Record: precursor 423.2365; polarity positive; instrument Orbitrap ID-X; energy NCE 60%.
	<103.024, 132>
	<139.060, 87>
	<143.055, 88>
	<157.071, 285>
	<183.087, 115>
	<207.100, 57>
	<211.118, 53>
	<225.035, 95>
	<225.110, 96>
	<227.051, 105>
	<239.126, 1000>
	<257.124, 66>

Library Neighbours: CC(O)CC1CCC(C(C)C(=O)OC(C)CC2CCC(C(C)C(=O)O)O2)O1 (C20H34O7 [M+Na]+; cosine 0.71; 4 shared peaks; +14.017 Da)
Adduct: [M+Na]+
Formula: C21H36O7
Precursor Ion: C21H36NaO7+
Np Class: Polyketides; Polyethers; Macrotetrolides
Smiles: CCC(O)CC1CCC(C(C)C(=O)OC(C)CC2CCC(C(C)C(=O)O)O2)O1
Name: Bonactin
Main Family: Streptomycetaceae
